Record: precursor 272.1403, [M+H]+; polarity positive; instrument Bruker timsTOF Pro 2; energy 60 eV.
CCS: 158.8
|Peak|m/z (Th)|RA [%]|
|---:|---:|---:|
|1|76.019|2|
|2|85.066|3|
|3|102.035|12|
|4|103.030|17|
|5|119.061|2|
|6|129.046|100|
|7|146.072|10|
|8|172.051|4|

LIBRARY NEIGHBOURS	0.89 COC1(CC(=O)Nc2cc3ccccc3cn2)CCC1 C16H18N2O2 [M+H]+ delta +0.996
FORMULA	C15H17N3O2
SMILES	c1cnc(NC(=O)CC2(OC)CCC2)c2cccnc12
NAME	2-(1-methoxycyclobutyl)-N-(1,6-naphthyridin-5-yl)acetamide
